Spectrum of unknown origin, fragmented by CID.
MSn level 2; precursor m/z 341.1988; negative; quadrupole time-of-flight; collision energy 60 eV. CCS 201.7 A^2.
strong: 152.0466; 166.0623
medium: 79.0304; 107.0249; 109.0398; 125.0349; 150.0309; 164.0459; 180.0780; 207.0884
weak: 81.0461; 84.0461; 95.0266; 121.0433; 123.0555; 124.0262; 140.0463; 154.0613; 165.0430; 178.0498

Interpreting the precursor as [M-H]- gives M = 341.1988 + 1.0073, i.e. 342.2061 Da.
10 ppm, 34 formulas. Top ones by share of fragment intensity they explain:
C19H26N4O2 +1.5 ppm, 98%
C16H27FN4O3 -1.9 ppm, 99%
C17H31N2O3P -3.4 ppm, 98%
C16H30N4O2S -8.4 ppm, 99%
Fragments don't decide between C19H26N4O2 and C16H27FN4O3 here. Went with C19H26N4O2 (+1.5 ppm, RDBE 9).
Assigned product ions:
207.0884 C9H11N4O2-, loss of C10H14
166.0623 C7H8N3O2-, loss of C12H17N
164.0459 C7H6N3O2-, loss of C12H19N
152.0466 C6H6N3O2-, loss of C13H19N
150.0309 C6H4N3O2-, loss of C13H21N
125.0349 C5H5N2O2-, loss of C14H20N2
107.0249 C5H3N2O-, loss of C14H22N2O
Suggested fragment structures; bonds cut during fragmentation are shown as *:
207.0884 *N1CCN(c2cc(=O)n(C)c(=O)[nH]2)CC1
125.0349 *c1cc(=O)n(C)c(=O)[nH]1
The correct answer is 3-methyl-6-(4-{[4-(propan-2-yl)phenyl]methyl}piperazin-1-yl)-1,2,3,4-tetrahydropyrimidine-2,4-dione, C19H26N4O2, SMILES CC(C)c1ccc(CN2CCN(c3cc(=O)n(C)c(=O)[nH]3)CC2)cc1.
